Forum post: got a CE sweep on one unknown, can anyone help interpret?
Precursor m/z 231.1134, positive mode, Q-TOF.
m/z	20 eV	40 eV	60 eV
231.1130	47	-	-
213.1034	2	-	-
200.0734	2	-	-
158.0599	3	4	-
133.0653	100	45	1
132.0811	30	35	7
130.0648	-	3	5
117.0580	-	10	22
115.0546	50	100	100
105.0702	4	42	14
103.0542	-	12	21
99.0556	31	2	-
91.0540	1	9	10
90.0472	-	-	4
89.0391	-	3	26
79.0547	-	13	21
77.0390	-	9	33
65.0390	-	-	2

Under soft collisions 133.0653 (C9H9O+) leads; under hard collisions 115.0546 (C9H7+) leads.
Precursor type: [M+H-H2O]+. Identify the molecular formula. C13H16N2O3. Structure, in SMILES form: CNC(=O)CC(=O)NC1c2ccccc2CC1O.
